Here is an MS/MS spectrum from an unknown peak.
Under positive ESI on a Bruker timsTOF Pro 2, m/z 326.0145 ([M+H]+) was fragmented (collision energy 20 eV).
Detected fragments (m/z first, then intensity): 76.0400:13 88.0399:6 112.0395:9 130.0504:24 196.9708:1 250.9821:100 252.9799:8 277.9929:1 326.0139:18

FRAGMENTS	250.9821 C10H8BrN2O+, 88.0399 C3H6NO2+, 76.0400 C2H6NO2+
FORMULA	C12H12BrN3O3
RDBE	8
GROUPS	amide; alcohol; benzene ring; aryl bromide
SMILES	c1c(Br)cccc1-c1noc(CCNC(=O)CO)n1
